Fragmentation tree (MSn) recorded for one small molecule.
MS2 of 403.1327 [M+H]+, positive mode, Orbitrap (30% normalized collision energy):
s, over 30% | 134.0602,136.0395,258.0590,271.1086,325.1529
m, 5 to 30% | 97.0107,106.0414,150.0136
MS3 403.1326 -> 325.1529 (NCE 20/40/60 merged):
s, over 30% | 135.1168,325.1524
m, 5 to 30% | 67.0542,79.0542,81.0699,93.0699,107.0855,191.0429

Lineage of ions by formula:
C20H23N2O5S+ -(CH2O2S)-> C19H21N2O3+
Question: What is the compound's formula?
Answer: C20H22N2O5S
Question: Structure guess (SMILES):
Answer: c1cc(COc2ccc(CC3NC(C(=O)OCC)CS3)cc2)ccc1[N+](=O)[O-]
